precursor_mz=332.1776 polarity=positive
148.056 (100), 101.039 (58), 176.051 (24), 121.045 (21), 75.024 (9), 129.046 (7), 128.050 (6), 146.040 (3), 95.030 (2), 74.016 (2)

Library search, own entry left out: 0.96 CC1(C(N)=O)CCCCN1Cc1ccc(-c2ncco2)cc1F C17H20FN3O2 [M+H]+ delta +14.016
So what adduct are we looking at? [M+H]+
Formula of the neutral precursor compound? C18H22FN3O2
Q: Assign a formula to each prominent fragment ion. 176.051 C10H7FNO+; 148.056 C9H7FN+; 128.050 C9H6N+; 121.045 C8H6F+
How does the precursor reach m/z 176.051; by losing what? C8H16N2O
Index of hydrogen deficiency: 9
Identify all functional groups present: lactam, tertiary amine, benzene ring, piperazine, aryl fluoride
Candidate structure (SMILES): CCCC1(C)C(=O)NCCN1Cc1ccc(-c2ncco2)cc1F
Name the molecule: 4-{[2-fluoro-4-(1,3-oxazol-2-yl)phenyl]methyl}-3-methyl-3-propylpiperazin-2-one
Instrument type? Bruker timsTOF Pro 2
Energy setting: 60 eV
CCS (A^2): 180.0
